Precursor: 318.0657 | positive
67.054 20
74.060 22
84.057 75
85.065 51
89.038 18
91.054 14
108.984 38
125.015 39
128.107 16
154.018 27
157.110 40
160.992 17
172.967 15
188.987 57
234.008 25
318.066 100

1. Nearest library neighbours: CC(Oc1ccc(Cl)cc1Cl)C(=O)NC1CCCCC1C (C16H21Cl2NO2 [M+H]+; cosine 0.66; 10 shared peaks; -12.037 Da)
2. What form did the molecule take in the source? [M+H]+
3. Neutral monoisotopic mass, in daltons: 317.0585
4. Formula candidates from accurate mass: C14H17Cl2NO3 (-0.4 ppm), C12H13ClFN3O4 (+1.8 ppm), C7H17Cl2N7OS (-2.6 ppm), C12H15NO7S (+4.7 ppm); 34 CHNOPSFCl formulas within 5 ppm
5. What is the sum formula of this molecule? C14H17Cl2NO3
6. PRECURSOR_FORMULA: C14H18Cl2NO3+
7. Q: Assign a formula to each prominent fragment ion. 188.987 C8H7Cl2O+, 85.065 C5H9O+, 84.057 C5H8O+
8. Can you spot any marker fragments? 125.015 = chlorobenzyl
9. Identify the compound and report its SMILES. C(=O)(NCC1CCCO1)C(C)Oc1ccc(Cl)cc1Cl
10. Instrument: Orbitrap ID-X, MSn scans merged into one pseudo-MS2
11. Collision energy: NCE 20/30/40/60 merged
